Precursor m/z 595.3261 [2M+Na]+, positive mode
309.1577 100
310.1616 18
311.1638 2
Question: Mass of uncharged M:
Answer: 286.1681
Question: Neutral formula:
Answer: C17H22N2O2
Question: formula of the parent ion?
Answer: C34H44N4NaO4+
Question: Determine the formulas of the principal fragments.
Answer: 309.1577 C17H22N2NaO2+
Question: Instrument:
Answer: Bruker timsTOF Pro 2
Question: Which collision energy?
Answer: 60 eV
Question: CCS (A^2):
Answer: 241.1
